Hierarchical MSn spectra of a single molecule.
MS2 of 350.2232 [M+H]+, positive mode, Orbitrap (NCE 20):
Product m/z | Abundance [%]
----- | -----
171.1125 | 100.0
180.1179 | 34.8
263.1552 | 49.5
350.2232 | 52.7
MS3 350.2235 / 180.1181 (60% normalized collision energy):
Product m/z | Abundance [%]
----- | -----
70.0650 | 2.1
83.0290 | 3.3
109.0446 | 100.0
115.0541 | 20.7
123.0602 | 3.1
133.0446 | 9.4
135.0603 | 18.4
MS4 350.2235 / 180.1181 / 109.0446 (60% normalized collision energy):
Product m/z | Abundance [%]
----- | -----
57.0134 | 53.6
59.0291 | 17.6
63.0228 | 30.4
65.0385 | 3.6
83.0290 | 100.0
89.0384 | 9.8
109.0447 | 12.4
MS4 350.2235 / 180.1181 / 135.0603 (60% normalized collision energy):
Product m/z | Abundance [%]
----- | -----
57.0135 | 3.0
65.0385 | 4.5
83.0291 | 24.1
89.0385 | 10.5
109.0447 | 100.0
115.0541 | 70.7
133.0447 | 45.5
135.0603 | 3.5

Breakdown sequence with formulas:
C19H29FN3O2+, minus C8H14N2O2 gives C11H15FN+, minus C4H9N gives C7H6F+
C19H29FN3O2+, minus C8H14N2O2 gives C11H15FN+, minus C2H7N gives C9H8F+
Question: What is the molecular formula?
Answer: C19H28FN3O2
Question: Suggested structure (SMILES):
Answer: CC(CN1CCOCC1)NC(=O)N1CCCC1Cc1ccc(F)cc1
